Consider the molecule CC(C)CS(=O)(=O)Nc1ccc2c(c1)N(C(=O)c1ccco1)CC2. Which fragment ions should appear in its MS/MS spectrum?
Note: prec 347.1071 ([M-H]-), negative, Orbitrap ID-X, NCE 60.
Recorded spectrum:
226.075 / 999; 225.067 / 399; 227.083 / 158; 199.064 / 157; 185.072 / 157; 197.072 / 151; 92.998 / 93; 63.962 / 58
